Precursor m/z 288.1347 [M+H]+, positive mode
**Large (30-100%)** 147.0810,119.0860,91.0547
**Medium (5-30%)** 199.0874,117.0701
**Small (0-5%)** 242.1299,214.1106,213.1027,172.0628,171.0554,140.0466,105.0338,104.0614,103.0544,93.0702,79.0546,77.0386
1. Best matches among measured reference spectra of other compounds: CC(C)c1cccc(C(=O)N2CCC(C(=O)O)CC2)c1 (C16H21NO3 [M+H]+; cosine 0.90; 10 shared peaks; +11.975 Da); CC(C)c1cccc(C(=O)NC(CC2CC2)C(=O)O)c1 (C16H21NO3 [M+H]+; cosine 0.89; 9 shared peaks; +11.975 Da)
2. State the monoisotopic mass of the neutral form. 287.1270
3. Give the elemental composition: C15H17N3O3
4. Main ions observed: 213.1027 C13H13N2O+; 199.0874 C12H11N2O+; 147.0810 C10H11O+; 119.0860 C9H11+; 117.0701 C9H9+; 91.0547 C7H7+
5. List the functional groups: carboxylic acid; amide; benzene ring; pyrazole
6. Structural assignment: CC(C)c1cccc(C(=O)Nc2cnn(CC(=O)O)c2)c1
7. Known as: 2-{4-[3-(propan-2-yl)benzamido]-1H-pyrazol-1-yl}acetic acid
8. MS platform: Bruker timsTOF Pro 2
9. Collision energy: 40 eV
10. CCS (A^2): 179.6
